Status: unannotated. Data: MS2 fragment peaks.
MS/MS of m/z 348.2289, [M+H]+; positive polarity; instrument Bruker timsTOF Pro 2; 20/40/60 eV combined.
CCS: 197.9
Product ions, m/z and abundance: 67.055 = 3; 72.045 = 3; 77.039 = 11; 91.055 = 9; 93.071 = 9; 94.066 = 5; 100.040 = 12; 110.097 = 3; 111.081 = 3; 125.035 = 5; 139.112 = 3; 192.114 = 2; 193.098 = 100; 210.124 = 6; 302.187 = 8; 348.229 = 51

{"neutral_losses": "C2H6O (ethanol) to 302.187", "formula": "C19H29N3O3", "smiles": "CCOC1CC(NC(=O)CCc2nnc(C3CCCC3)o2)C12CCC2"}
